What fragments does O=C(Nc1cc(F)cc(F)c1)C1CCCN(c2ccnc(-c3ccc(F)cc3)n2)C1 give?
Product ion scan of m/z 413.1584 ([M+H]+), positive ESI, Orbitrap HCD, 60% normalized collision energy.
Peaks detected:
70.0285|52.6 191.0613|48.5 202.0774|39.3 223.1043|25.2 228.0931|52.2 256.1244|100.0 284.1195|24.5 413.1582|79.3
